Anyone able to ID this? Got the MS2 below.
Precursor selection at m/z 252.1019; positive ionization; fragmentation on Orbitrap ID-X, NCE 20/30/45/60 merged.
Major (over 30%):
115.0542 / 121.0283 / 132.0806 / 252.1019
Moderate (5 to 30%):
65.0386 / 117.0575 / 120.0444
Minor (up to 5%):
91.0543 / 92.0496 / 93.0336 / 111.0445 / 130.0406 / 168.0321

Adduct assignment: [M+H]+
Formula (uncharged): C16H13NO2
Molecular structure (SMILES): Oc1ccccc1C1=NC2c3ccccc3CC2O1
